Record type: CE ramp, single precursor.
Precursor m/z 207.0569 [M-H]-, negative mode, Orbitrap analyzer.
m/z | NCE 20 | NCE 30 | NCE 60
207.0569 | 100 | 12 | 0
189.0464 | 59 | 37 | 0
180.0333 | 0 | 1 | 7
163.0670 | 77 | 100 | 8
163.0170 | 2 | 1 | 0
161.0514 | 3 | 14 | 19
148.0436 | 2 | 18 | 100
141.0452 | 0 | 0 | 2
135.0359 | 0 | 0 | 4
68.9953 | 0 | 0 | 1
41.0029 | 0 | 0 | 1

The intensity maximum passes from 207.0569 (C10H8FN2O2-) at low energy to 148.0436 (C8H5FN2-) at high energy.
Annotate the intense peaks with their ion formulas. 189.0464 C10H6FN2O-; 163.0670 C9H8FN2-; 161.0514 C9H6FN2-; 148.0436 C8H5FN2-
Neutral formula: C10H9FN2O2
Give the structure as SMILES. O=C(O)CCc1nc2c(F)cccc2[nH]1
